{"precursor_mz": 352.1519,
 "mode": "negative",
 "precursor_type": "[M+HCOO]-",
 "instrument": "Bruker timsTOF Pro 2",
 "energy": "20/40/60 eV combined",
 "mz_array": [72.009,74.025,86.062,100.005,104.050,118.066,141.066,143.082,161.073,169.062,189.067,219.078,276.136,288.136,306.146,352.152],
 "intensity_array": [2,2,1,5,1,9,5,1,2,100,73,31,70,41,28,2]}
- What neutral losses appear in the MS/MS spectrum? CH2O2 (formic acid from the adduct) to 306.146
- So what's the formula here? C15H21N3O4
- Sum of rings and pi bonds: 7
- Elucidated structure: C1COCCN1C(=O)CNC(=O)NC(CO)c1ccccc1
- Which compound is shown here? 1-[(1S)-2-hydroxy-1-phenylethyl]-3-[2-(morpholin-4-yl)-2-oxoethyl]urea
